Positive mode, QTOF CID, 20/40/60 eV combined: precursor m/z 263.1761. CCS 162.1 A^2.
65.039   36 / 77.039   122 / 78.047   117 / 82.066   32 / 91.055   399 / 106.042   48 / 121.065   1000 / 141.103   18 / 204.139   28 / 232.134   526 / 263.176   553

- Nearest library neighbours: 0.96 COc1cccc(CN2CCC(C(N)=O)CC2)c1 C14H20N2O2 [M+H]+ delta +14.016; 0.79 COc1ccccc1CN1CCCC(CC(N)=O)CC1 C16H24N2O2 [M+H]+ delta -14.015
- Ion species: [M+H]+
- Candidate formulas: C8H22N8S (0.0 ppm), C15H22N2O2 (+2.7 ppm), C14H27ClO2 (-4.3 ppm), C10H23ClN6 (+5.9 ppm), C8H19FN8O (+8.5 ppm); 7 CHNOPSFCl formulas within 10 ppm
- Anyone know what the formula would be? C15H22N2O2
- What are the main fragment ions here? 232.134 C14H18NO2+; 121.065 C8H9O+; 91.055 C7H7+; 78.047 C6H6+; 77.039 C6H5+
- Structure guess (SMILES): CNC(=O)C1CCN(Cc2cccc(OC)c2)CC1
